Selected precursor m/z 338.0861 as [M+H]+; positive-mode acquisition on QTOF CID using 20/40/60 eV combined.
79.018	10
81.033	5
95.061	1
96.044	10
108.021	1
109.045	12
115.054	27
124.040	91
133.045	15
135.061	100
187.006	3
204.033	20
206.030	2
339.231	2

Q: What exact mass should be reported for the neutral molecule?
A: 337.0784
Q: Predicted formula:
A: C16H16FNO4S
Q: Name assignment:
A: N-(4-fluoro-2,3-dihydro-1H-inden-1-yl)-5-(methanesulfonylmethyl)furan-2-carboxamide
Q: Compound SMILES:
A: C(c1ccc(C(=O)NC2CCc3c(F)cccc32)o1)S(C)(=O)=O
